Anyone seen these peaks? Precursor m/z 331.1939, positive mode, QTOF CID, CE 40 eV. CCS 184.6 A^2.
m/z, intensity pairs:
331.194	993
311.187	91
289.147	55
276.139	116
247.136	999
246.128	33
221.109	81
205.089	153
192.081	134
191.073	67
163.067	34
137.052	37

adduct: [M+H]+
fragments: 311.187 C18H23N4O+, 289.147 C15H18FN4O+, 276.139 C14H17FN4O+, 247.136 C13H16FN4+, 205.089 C10H10FN4+, 191.073 C9H8FN4+
formula: C18H23FN4O
smiles: C(C(=O)Nc1cc(-c2nnc3n2CCCCC3)ccc1F)C(C)C
